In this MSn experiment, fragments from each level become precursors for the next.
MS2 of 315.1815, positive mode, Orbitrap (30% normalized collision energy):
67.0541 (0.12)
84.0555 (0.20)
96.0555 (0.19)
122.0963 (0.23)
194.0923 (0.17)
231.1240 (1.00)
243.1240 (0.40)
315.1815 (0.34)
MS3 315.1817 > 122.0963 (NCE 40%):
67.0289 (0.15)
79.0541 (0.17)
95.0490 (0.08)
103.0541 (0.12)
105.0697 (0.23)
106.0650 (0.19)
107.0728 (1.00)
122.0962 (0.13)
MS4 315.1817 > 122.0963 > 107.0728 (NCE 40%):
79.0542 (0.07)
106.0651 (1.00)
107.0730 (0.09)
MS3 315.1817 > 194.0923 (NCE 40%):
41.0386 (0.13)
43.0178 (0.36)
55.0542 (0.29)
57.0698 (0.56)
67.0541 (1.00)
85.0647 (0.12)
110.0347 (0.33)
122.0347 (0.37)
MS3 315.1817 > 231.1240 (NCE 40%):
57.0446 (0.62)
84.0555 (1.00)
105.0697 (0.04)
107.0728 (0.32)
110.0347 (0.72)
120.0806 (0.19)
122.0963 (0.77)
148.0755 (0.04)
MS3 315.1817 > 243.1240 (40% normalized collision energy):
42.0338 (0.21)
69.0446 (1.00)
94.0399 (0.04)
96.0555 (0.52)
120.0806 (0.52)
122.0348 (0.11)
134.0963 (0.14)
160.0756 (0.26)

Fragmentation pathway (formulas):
C17H23N4O2+ -(C9H11N3O2)-> C8H12N+ -(CH3)-> C7H9N+
C17H23N4O2+ -(C8H11N)-> C9H12N3O2+
C17H23N4O2+ -(C5H8O)-> C12H15N4O+
C17H23N4O2+ -(C4H8O)-> C13H15N4O+
adduct	[M+H]+
formula	C17H22N4O2
smiles	Cc1cc(NC(=O)Nc2cnn(C3CCOCC3)c2)ccc1C
